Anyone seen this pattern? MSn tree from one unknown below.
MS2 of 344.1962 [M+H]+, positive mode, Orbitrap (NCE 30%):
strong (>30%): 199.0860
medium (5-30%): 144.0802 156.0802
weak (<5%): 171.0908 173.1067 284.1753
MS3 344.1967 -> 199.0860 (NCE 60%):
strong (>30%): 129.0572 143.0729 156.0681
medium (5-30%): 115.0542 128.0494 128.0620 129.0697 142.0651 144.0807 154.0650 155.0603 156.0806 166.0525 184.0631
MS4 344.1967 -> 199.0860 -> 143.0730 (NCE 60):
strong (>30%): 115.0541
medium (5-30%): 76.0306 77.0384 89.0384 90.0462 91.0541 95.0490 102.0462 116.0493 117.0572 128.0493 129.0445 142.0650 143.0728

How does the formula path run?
C19H26N3O3+ -(C7H15NO2)-> C12H11N2O+ -(C2H2NO)-> C10H9N+
{"formula": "C19H25N3O3", "smiles": "C(C(C)C)C(NC(=O)N1CCc2c([nH]c3ccccc23)C1)C(=O)OC"}
